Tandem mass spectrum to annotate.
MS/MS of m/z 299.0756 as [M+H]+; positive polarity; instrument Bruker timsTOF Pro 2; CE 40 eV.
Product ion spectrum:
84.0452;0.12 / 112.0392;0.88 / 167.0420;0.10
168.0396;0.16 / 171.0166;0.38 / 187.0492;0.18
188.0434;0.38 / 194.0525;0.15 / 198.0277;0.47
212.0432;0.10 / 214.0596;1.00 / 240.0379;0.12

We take [M+H]+, so the intact neutral weighs 299.0756 - 1.0073 = 298.0683 Da.
52 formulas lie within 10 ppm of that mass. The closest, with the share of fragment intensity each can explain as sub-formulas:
C13H13F2N2O2P +0.2 ppm, 100%
C8H19N4O2PS2 -1.3 ppm, 100%
C12H9F3N4O2 +1.9 ppm, 100%
C10H6N10O2 +2.7 ppm, 100%
C9H11ClN8O2 -3.4 ppm, 100%
Tie-break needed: C12H9F3N4O2 = C10H6N10O2 on fragment coverage. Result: C12H9F3N4O2 (+1.9 ppm, RDBE 9).
Fragment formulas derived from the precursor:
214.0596 C9H7F3N3+, loss of C3H3NO2
198.0277 C8H3F3N3+, loss of C4H7NO2
194.0525 C9H6F2N3+, loss of C3H4FNO2
188.0434 C7H5F3N3+, loss of C5H5NO2
187.0492 C10H7N2O2+, loss of C2H3F3N2
171.0166 C7H2F3N2+, loss of C5H8N2O2
112.0392 C5H6NO2+, loss of C7H4F3N3
Best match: CN1C(=O)CC(Nc2ccc(C(F)(F)F)c(C#N)n2)C1=O [C12H9F3N4O2]
